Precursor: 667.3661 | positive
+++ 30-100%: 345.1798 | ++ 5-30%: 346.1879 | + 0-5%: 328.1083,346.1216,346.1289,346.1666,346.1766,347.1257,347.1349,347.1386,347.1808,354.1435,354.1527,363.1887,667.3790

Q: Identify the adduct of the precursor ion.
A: [2M+Na]+
Q: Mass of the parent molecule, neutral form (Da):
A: 322.1893
Q: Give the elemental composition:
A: C17H26N2O4
Q: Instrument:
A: Bruker timsTOF Pro 2
Q: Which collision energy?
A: 20 eV
Q: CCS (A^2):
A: 265.7
